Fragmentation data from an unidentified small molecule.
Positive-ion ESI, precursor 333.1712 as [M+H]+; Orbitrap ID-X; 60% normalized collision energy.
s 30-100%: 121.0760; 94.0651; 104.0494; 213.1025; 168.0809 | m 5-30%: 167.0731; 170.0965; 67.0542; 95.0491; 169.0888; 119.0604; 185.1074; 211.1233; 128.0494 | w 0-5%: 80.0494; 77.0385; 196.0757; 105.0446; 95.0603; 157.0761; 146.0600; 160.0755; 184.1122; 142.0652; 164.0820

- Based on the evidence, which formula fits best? C20H20N4O
- What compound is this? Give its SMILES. c12ccccc1nc(C1CC1)cc2C(=O)NC1CCc2nc[nH]c2C1
